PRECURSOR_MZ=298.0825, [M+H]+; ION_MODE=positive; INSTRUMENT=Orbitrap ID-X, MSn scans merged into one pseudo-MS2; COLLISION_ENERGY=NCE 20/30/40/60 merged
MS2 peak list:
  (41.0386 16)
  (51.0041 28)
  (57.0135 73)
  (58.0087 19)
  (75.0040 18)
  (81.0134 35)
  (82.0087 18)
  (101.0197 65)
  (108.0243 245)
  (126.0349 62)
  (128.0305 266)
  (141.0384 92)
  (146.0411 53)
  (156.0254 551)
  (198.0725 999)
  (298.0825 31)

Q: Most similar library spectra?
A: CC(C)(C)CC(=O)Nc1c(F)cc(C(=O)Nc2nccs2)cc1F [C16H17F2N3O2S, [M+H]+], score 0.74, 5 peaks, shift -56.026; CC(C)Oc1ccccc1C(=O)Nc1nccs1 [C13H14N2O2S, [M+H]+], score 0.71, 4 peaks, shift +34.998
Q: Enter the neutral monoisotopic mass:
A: 297.0747
Q: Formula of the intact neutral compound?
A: C13H13F2N3OS
Q: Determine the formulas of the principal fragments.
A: 198.0725 C10H10F2NO+; 156.0254 C7H4F2NO+; 141.0384 C7H5F2N+; 128.0305 C6H4F2N+; 108.0243 C6H3FN+
Q: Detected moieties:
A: amide; aniline nitrogen; benzene ring; thiazole; aryl fluoride
Q: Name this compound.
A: 3,5-difluoro-4-(propylamino)-N-(1,3-thiazol-2-yl)benzamide
Q: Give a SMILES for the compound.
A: CCCNc1c(F)cc(C(=O)Nc2nccs2)cc1F
